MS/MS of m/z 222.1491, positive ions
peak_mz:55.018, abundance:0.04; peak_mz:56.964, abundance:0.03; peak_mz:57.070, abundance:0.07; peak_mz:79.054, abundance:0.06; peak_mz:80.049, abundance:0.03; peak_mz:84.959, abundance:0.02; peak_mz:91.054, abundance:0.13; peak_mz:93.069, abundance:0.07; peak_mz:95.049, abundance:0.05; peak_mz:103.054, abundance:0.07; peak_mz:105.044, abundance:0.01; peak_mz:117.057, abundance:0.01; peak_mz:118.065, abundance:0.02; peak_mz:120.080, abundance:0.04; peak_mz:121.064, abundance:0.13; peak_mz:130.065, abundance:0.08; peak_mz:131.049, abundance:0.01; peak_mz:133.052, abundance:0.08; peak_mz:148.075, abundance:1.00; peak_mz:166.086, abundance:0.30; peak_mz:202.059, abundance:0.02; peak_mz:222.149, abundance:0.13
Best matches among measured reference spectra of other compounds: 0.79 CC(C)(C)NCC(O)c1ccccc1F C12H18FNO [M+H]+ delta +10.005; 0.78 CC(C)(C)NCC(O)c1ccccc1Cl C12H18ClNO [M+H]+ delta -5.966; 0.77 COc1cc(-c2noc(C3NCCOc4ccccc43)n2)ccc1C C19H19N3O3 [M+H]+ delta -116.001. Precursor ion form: [M+H-H2O]+. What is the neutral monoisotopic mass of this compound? 239.1521. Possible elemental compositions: C13H21NO3 (+1.0 ppm), C6H21N7OS (-1.8 ppm), C10H22FNO4 (-3.8 ppm); 5 CHNOPSFCl formulas within 5 ppm. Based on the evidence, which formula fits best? C13H21NO3. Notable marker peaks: 91.054 = benzyl/tropylium, 57.070 = butyl cation. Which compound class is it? Benzene and substituted derivatives / Benzyl alcohols. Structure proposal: CC(C)(C)NCC(O)c1ccc(O)c(CO)c1. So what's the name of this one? Salbutamol. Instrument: Orbitrap ID-X. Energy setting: merged NCE 20/30/60.
